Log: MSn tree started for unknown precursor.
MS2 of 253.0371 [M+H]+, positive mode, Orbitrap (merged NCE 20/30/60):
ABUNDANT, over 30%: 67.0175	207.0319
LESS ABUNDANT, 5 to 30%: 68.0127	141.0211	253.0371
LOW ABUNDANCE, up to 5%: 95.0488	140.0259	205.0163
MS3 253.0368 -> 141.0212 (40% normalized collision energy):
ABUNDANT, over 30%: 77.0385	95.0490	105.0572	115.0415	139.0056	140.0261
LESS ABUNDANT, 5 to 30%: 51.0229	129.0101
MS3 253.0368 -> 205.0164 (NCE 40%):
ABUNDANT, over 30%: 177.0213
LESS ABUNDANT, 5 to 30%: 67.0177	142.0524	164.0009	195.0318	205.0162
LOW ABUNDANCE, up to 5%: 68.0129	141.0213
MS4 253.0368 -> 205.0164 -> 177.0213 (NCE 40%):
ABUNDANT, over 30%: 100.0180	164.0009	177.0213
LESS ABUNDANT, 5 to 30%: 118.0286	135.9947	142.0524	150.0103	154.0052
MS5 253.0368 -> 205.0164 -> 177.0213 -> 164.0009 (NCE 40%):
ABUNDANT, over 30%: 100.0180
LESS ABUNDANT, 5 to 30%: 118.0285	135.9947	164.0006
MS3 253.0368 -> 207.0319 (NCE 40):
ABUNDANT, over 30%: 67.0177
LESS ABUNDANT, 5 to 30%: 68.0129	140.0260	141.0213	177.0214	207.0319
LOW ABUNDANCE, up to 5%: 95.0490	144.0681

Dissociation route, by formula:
C11H10ClN2O3+ -(CH4O2)-> C10H6ClN2O+ -(CO)-> C9H6ClN2+
C11H10ClN2O3+ -(CH2O2)-> C10H8ClN2O+
What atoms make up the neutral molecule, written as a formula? C11H9ClN2O3. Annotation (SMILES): O=C(O)CC1=NN(c2cccc(Cl)c2)C(=O)C1.
